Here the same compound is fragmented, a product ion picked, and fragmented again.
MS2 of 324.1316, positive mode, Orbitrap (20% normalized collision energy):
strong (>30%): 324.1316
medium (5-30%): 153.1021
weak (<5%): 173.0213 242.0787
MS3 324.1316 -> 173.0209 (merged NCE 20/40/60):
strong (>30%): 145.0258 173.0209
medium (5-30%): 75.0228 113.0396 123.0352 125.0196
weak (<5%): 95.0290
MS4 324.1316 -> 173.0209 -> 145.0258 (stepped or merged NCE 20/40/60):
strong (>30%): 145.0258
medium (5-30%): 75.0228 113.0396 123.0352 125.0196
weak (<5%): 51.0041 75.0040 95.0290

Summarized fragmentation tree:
C16H17F3N3O+ -(C8H13N3)-> C8H4F3O+ -(CO)-> C7H4F3+
ADDUCT	[M+H]+
FORMULA	C16H16F3N3O
SMILES	Cc1cnn(CC2CN(C(=O)c3ccccc3C(F)(F)F)C2)c1
NAME	4-methyl-1-({1-[2-(trifluoromethyl)benzoyl]azetidin-3-yl}methyl)-1H-pyrazole
